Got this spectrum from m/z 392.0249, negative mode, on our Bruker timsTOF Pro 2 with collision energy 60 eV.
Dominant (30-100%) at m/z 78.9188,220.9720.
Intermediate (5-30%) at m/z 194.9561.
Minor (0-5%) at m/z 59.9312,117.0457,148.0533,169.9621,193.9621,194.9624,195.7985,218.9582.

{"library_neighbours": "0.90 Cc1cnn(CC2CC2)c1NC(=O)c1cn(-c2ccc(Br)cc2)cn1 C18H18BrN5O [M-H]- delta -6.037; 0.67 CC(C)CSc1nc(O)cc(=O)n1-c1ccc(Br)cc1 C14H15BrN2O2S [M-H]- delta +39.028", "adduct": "[M-H]-", "formula": "C16H16BrN3O4", "fragments": "220.9720 C9H6BrN2-; 78.9188 Br-", "smiles": "O=C(O)CC1CN(C(=O)c2cn(-c3ccc(Br)cc3)cn2)CCO1"}
